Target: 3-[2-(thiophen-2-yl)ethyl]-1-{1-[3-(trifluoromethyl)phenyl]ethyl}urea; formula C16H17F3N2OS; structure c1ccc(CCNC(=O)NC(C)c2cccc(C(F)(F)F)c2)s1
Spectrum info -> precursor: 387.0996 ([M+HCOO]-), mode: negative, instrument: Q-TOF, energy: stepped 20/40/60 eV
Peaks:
**Dominant** 341.095 [C16H16F3N2OS-]; 231.076 [C10H10F3N2O-]
**Intermediate** 145.029
CCS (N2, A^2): 190.8
